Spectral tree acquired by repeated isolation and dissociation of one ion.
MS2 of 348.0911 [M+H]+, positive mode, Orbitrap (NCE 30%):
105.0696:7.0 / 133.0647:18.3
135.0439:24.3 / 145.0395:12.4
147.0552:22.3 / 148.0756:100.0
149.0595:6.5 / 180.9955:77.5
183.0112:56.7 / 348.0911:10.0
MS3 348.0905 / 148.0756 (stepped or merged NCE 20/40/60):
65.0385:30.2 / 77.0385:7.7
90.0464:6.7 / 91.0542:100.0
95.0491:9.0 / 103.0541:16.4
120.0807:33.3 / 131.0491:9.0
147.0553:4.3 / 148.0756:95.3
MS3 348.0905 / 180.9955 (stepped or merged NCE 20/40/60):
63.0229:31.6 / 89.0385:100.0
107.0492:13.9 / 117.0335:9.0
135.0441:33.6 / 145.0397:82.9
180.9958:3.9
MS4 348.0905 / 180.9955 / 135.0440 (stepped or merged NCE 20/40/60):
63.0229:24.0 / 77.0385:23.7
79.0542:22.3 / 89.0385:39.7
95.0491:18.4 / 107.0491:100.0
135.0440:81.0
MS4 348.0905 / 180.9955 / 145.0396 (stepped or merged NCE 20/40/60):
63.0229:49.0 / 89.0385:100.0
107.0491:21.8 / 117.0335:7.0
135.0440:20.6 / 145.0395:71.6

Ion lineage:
C17H18NO5S+, minus C8H8O4S gives C9H10NO+
C17H18NO5S+, minus C9H13NO2 gives C8H5O3S+
Formula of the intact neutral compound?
C17H17NO5S
Q: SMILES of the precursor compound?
O=C(O)c1cccc(CCNS(=O)(=O)c2ccc3c(c2)CCO3)c1
